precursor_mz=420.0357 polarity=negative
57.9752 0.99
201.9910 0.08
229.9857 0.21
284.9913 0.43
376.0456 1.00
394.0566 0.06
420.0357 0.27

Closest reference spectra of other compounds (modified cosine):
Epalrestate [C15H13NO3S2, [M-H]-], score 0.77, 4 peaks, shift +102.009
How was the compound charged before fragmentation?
[M-H]-
Predicted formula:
C22H15NO4S2
double_bond_equivalents:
16
Which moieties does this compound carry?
carboxylic acid; lactam; thioether; benzene ring; furan
What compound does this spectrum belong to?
Leukadherin-1
What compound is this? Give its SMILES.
O=C(O)c1ccc(-c2ccc(C=C3SC(=S)N(Cc4ccccc4)C3=O)o2)cc1
Instrument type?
Orbitrap ID-X
Which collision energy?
NCE 20/30/60 merged
